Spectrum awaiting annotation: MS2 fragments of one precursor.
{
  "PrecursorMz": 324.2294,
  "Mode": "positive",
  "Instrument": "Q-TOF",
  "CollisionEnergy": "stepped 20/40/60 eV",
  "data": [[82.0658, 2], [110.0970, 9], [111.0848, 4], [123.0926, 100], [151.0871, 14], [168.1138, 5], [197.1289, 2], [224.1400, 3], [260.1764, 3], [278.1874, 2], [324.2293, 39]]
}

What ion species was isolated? [M+H]+
What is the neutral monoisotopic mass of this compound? 323.2209
For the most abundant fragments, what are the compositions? 260.1764 C15H22N3O+, 224.1400 C11H18N3O2+, 168.1138 C8H14N3O+, 151.0871 C8H11N2O+, 123.0926 C7H11N2+, 110.0970 C7H12N+
Empirical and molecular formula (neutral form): C17H29N3O3
Unsaturation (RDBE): 5
2D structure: CC1(C)C(OCC)CC1(O)CNC(=O)Cc1c(C)nn(C)c1C
